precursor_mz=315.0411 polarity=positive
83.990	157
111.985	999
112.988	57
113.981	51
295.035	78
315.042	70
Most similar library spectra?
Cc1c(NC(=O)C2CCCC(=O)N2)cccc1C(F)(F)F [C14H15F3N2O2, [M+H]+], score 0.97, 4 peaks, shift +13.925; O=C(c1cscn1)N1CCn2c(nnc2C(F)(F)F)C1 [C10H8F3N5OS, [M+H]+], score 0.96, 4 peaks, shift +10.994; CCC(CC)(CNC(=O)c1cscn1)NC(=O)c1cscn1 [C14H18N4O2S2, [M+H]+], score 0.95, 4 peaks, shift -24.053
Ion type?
[M+H]+
Possible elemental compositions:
C13H9F3N2O2S (+0.4 ppm), C10H16ClO7P (+5.1 ppm), C7H14ClF3N2O4S (+7.4 ppm), C7H12ClFN6O3S (-8.3 ppm); 90 CHNOPSFCl formulas within 10 ppm
Based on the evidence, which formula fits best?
C13H9F3N2O2S
From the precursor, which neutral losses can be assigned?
FH (hydrogen fluoride) to 295.035
What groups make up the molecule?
amide, benzene ring, thiazole, trifluoromethyl
Tentative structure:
O=C(c1cscn1)N1CCOc2ccc(C(F)(F)F)cc21
Instrument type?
Bruker timsTOF Pro 2
Which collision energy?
20/40/60 eV combined
CCS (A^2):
161.7
